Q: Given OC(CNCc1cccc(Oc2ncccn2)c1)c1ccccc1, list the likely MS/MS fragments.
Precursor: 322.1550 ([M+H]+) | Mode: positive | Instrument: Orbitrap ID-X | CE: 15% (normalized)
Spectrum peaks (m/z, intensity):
TALL, 30-100%: [304.144 [C19H18N3O+] 185.071 [C11H9N2O+] 322.155 [C19H20N3O2+]]
MEDIUM, 5-30%: [287.118 [C19H15N2O+]]
SHORT, 0-5%: [120.081 [C8H10N+] 275.118]
